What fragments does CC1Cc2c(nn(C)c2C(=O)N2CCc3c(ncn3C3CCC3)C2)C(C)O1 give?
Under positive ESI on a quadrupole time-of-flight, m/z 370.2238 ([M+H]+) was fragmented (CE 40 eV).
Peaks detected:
TALL (30-100%): 149.072 [C8H9N2O+] 149.108 [C9H13N2+] 175.087 [C10H11N2O+] 177.103 [C10H13N2O+] 193.098 [C10H13N2O2+] 204.114 [C11H14N3O+] 298.166 [C16H20N5O+] 352.214 [C20H26N5O+]. MEDIUM (5-30%): 95.061 [C5H7N2+] 107.061 [C6H7N2+] 121.076 [C7H9N2+] 147.092 [C9H11N2+] 150.069 161.108 [C10H13N2+] 165.103 [C9H13N2O+] 178.134 [C10H16N3+] 222.124 [C11H16N3O2+].
Collision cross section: 198.7
